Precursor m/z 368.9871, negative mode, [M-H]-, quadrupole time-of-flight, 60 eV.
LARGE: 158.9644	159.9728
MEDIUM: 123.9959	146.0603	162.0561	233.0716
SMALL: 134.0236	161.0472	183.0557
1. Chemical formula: C15H12Cl2N2O3S
2. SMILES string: O=C1CCc2cc(S(=O)(=O)Nc3ccc(Cl)c(Cl)c3)ccc2N1
